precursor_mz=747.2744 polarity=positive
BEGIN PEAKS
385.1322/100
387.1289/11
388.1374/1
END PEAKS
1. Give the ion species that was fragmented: [2M+Na]+
2. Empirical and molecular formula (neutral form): C17H22N4O3S
3. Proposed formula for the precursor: C34H44N8NaO6S2+
4. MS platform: Bruker timsTOF Pro 2
5. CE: 20 eV
6. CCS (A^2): 259.4
